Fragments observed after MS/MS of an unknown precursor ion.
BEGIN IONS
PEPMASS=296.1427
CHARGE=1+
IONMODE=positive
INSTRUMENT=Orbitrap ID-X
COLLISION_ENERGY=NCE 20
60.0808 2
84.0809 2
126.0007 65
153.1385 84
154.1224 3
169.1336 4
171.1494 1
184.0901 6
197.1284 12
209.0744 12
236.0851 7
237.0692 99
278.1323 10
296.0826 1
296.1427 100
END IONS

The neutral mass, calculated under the [M+H]+ assumption, is 296.1427 - 1.0073 = 295.1354 Da.
10 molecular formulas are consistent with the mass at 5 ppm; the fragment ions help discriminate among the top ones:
C14H21N3O2S -0.1 ppm, 100%
C13H23ClFNO3 +1.3 ppm, 46%
C11H19F2N3O4 +3.6 ppm, 39%
C14H21N3O2S explains m/z 153.1385 as C9H17N2+, a fragment for which C13H23ClFNO3 has no subformula.
Fragment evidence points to C14H21N3O2S; deviation -0.1 ppm, 6 rings plus double bonds.
Working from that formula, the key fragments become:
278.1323 C14H20N3OS+, loss of water (H2O)
237.0692 C11H13N2O2S+, loss of C3H9N
236.0851 C11H14N3OS+, loss of C3H8O
209.0744 C10H13N2OS+, loss of C4H9NO
197.1284 C10H17N2O2+, loss of C4H5NS
169.1336 C9H17N2O+, loss of C5H5NOS
154.1224 C9H16NO+, loss of C5H6N2OS
153.1385 C9H17N2+, loss of C5H5NO2S
126.0007 C5H4NOS+, loss of C9H18N2O
We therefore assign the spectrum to O=C(c1csnc1C)N1CCCC(C(=O)NCCC)C1, a compound of formula C14H21N3O2S.
Can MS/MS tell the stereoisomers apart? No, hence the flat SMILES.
